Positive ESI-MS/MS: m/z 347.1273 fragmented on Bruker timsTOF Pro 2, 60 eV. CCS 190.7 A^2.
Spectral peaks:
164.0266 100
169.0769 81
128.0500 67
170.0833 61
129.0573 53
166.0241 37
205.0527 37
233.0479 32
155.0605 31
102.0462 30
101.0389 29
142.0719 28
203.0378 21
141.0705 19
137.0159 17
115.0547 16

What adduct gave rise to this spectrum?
[M+H]+
Neutral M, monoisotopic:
346.1197
Formula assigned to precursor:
C17H20ClN4O2+
Q: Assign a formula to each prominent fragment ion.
170.0833 C11H10N2+; 169.0769 C11H9N2+; 128.0500 C9H6N+
Q: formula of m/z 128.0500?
C9H6N+
The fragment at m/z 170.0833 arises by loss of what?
C6H10ClN2O2
What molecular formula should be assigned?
C17H19ClN4O2
Count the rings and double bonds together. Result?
10
What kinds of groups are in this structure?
amide, lactam, benzene ring, pyrazole, aryl chloride
SMILES:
Cc1nn(-c2ccc(C(=O)NC3(C)CCNC3=O)cc2)c(C)c1Cl
